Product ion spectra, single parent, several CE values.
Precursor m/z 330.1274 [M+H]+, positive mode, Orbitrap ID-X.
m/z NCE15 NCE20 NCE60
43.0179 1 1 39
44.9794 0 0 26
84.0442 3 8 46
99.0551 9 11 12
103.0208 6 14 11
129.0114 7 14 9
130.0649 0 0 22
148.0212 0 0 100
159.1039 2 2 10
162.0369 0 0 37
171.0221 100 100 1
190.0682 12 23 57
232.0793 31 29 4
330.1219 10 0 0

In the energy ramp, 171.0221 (C6H7N2O2S+) starts as the base peak and 148.0212 (C8H6NS+) ends as it.
FORMULA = C17H19N3O2S
SMILES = CCCn1cc(SCC(=O)Nc2cc(C)on2)c2ccccc21
